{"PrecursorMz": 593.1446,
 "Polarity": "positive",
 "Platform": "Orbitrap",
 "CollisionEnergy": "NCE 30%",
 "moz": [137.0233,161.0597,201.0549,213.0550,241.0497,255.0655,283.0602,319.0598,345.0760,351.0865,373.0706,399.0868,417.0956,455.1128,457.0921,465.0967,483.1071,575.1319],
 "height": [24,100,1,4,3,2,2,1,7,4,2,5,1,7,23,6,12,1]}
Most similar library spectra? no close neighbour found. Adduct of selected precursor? [M+H]+. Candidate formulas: C25H32ClF2N2O6PS (-0.3 ppm), C34H24O10 (+0.6 ppm), C18H36Cl2FN2O12P (+1.1 ppm), C27H33Cl2F3N2OS2 (+1.7 ppm), C19H29Cl2F3N8O4S (+2.0 ppm); 455 CHNOPSFCl formulas within 5 ppm. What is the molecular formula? C34H24O10. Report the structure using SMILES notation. CC12CC(c3ccc(O)cc3O1)C13OC1(c1ccc(O)cc1O)Oc1cc(-c4cc5ccc(O)cc5o4)cc(O)c1C3C2=O. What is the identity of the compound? Mulberrofuran q. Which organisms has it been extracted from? Morus alba, Morus mongolica.
